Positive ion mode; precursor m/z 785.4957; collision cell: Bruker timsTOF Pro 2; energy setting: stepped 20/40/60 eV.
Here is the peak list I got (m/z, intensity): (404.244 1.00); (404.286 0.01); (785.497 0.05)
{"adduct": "[2M+Na]+", "formula": "C22H31N5O", "precursor_ion": "C44H62N10NaO2+"}
